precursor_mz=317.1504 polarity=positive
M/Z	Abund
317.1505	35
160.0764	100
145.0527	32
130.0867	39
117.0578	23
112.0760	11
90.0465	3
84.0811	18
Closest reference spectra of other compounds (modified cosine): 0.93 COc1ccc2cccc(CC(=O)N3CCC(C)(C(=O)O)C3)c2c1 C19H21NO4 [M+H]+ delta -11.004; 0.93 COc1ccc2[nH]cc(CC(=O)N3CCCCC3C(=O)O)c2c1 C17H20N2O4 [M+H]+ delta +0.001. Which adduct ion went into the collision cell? [M+H]+. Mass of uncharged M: 316.1423. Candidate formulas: C17H20N2O4 (+2.6 ppm), C12H21ClN6O2 (+5.3 ppm), C17H20F4O (-6.0 ppm), C7H22Cl2N10 (+8.0 ppm); 45 CHNOPSFCl formulas within 10 ppm. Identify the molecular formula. C17H20N2O4. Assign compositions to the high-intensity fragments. 160.0764 C10H10NO+, 145.0527 C9H7NO+, 130.0867 C6H12NO2+, 117.0578 C8H7N+, 112.0760 C6H10NO+, 84.0811 C5H10N+. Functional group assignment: carboxylic acid, amide, methoxy, benzene ring, indole, pyrrolidine. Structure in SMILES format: COc1ccc2[nH]cc(CC(=O)N3CCC(C)(C(=O)O)C3)c2c1. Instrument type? Bruker timsTOF Pro 2. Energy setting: stepped 20/40/60 eV. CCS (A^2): 175.7.
